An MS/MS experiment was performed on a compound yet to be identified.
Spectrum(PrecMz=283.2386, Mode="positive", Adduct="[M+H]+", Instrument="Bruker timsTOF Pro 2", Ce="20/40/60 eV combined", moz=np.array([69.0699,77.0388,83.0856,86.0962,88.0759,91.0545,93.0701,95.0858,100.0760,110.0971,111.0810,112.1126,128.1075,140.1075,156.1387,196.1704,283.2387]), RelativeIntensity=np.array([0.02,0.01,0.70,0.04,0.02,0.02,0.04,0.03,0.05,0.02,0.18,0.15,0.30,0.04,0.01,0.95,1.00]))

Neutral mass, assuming [M+H]+: 283.2386 - 1.0073 = 282.2313 Da.
Note: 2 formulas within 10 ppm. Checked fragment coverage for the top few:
C16H30N2O2 +2.1 ppm, 97%
C9H27FN8O +7.6 ppm, 1%
Final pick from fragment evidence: C16H30N2O2, at +2.1 ppm, RDBE 3.
Consistent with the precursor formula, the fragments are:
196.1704 C12H22NO+, loss of morpholine (C4H9NO)
140.1075 C8H14NO+, loss of C8H17NO
128.1075 C7H14NO+, loss of C9H17NO
112.1126 C7H14N+, loss of C9H17NO2
111.0810 C7H11O+, loss of C9H20N2O
100.0760 C5H10NO+, loss of C11H21NO; methylene-morpholinium
93.0701 C7H9+, loss of C9H22N2O2
86.0962 C5H12N+, loss of C11H19NO2
83.0856 C6H11+, loss of C10H20N2O2
Cleaved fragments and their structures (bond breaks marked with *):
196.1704 *C(CNC(=O)C1CCCCC1)C(C)C
140.1075 *CNC(=O)C1CCCCC1
128.1075 *NC(=O)C1CCCCC1
111.0810 *C(=O)C1CCCCC1
Taken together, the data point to N-[3-methyl-2-(morpholin-4-yl)butyl]cyclohexanecarboxamide (C16H30N2O2; CC(C)C(CNC(=O)C1CCCCC1)N1CCOCC1).
